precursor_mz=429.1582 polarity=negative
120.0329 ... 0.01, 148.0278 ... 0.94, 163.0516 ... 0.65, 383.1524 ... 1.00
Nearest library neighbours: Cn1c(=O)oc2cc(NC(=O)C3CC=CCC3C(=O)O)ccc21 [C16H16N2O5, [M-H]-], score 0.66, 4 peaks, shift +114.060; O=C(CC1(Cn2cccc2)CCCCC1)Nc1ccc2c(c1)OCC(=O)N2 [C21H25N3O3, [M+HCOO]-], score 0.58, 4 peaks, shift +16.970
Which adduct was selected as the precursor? [M+HCOO]-
Anyone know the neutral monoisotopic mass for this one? 384.1598
Formulas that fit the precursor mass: C19H29Cl2F3 (+0.4 ppm), C20H21FN4O3 (+0.6 ppm), C16H20N10S (+1.8 ppm); 99 CHNOPSFCl formulas within 10 ppm
Formula: C20H21FN4O3
Which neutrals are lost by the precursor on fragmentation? CH2O2 (formic acid from the adduct) to 383.1524
Determine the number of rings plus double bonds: 12
Annotation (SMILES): c1cc(NC(=O)NCC2CCN(c3ccc(F)cc3)C2)cc2oc(=O)n(C)c12
Name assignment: 1-{[1-(4-fluorophenyl)pyrrolidin-3-yl]methyl}-3-(3-methyl-2-oxo-2,3-dihydro-1,3-benzoxazol-6-yl)urea
MS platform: Bruker timsTOF Pro 2
Collision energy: 20/40/60 eV combined
Collision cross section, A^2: 209.6
